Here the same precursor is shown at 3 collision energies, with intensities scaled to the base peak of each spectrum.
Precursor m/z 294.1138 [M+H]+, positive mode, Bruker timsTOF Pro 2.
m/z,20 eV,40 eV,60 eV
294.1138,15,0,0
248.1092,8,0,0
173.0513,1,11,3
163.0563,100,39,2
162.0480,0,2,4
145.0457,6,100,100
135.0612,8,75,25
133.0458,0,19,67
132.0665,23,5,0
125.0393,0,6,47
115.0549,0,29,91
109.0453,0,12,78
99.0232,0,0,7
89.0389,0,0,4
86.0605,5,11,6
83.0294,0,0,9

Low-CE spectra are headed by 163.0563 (C10H8FO+); high-CE spectra are headed by 145.0457 (C10H6F+).
1. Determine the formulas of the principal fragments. 163.0563 C10H8FO+, 145.0457 C10H6F+, 135.0612 C9H8F+, 133.0458 C9H6F+, 132.0665 C5H10NO3+, 109.0453 C7H6F+, 86.0605 C4H8NO+
2. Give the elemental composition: C15H16FNO4
3. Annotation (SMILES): O=C(O)C1CN(C(=O)C2CC2c2cccc(F)c2)CCO1
4. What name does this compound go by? 4-[2-(3-fluorophenyl)cyclopropanecarbonyl]morpholine-2-carboxylic acid
